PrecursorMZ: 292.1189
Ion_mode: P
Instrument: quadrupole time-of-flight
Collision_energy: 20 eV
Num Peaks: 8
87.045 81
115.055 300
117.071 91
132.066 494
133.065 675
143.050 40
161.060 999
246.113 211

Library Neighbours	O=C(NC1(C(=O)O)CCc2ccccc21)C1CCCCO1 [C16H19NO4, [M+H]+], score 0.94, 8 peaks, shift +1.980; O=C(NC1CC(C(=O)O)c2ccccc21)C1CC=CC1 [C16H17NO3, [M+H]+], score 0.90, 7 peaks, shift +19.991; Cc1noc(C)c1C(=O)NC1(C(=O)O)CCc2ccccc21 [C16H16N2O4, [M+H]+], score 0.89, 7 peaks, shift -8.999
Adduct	[M+H]+
Candidate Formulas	C7H19ClFN5O4 (+2.3 ppm), C15H17NO5 (+3.3 ppm), C16H18FNOS (+7.9 ppm), C8H14FN7O4 (+8.6 ppm); 29 CHNOPSFCl formulas within 10 ppm
Formula	C15H17NO5
Rdbe	8
Groups	carboxylic acid; amide; benzene ring
Smiles	O=C(NC1CC(C(=O)O)c2ccccc21)C1COCCO1
Name	3-(1,4-dioxane-2-amido)-2,3-dihydro-1H-indene-1-carboxylic acid
